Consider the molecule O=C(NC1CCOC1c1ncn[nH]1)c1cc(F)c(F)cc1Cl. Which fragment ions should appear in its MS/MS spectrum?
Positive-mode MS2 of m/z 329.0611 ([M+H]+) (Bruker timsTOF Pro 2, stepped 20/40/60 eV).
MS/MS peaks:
329.061 524
311.051 111
293.041 27
174.978 999
146.981 260
138.067 79
137.083 21
112.012 29
110.072 24
96.984 44
